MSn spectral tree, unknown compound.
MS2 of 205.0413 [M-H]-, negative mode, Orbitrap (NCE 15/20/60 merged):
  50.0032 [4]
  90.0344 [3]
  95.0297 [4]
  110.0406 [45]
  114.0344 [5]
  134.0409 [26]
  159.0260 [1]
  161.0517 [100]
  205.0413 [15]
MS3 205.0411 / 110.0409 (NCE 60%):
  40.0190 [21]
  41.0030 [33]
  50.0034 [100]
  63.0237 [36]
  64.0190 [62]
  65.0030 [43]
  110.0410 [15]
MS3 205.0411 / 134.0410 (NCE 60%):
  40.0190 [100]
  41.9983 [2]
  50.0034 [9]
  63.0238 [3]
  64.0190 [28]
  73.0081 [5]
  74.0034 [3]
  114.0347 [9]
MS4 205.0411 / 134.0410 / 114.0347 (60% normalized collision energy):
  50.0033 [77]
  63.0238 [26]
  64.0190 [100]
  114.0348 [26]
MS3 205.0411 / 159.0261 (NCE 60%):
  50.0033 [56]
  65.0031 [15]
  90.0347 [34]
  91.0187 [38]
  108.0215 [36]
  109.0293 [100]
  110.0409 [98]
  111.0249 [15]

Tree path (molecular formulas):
C10H6FN2O2-, minus H2N2O gives C10H4FO-
Formula: C10H7FN2O2
Smiles: O=C(O)c1cnn(-c2ccc(F)cc2)c1
